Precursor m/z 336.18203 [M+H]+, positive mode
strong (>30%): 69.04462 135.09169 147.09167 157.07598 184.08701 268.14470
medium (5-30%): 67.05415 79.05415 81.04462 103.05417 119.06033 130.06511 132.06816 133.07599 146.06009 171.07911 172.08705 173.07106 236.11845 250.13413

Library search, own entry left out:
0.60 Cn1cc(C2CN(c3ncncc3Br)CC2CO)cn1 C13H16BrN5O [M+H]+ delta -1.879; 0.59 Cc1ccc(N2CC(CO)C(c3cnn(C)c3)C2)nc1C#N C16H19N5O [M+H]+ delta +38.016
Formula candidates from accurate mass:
C19H21N5O (+0.4 ppm), C11H22F5N5O (+0.9 ppm), C19H29NS2 (+1.8 ppm), C14H21F4N5 (+4.3 ppm); 13 CHNOPSFCl formulas within 5 ppm
Deduce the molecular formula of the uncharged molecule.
C19H21N5O
Report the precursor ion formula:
C19H22N5O+
MS2 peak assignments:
268.14470 C16H18N3O+, 236.11845 C15H14N3+, 184.08701 C11H10N3+, 171.07911 C10H9N3+, 157.07598 C10H9N2+, 147.09167 C9H11N2+, 135.09169 C8H11N2+, 69.04462 C3H5N2+
Canonical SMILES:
C1CC(C(O)c2ncc[nH]2)CCN1c1cnc(-c2ccccc2)cn1
MS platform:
Orbitrap ID-X
Collision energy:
NCE 60
